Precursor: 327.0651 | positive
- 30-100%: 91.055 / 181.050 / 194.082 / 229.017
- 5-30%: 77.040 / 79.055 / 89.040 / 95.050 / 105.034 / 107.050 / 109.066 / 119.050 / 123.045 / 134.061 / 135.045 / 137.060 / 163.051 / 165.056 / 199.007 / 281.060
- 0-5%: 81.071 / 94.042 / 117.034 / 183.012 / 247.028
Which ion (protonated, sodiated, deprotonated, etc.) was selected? [M+H]+. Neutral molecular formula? C13H14N2O6S. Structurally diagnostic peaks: 107.050 = hydroxybenzyl, 91.055 = benzyl/tropylium, 77.040 = phenyl. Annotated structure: COc1ccc(CC(=O)O)cc1S(=O)(=O)Nc1cnoc1C. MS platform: Bruker timsTOF Pro 2. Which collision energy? 20/40/60 eV combined. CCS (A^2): 164.2.
